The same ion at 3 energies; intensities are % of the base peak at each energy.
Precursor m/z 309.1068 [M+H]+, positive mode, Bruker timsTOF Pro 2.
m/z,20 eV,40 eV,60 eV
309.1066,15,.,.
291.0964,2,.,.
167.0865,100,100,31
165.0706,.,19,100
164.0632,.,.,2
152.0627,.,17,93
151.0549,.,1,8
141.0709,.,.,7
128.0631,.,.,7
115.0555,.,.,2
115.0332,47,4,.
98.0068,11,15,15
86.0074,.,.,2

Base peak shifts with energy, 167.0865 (C13H11+) first, then 165.0706 (C13H9+) at the top of the ramp.
Major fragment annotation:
167.0865 C13H11+, 165.0706 C13H9+, 115.0332 C4H7N2S+, 98.0068 C4H4NS+
Which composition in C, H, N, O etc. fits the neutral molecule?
C18H16N2OS
Proposed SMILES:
O=C(NCc1nccs1)C(c1ccccc1)c1ccccc1
Can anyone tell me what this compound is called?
2,2-diphenyl-N-[(1,3-thiazol-2-yl)methyl]acetamide
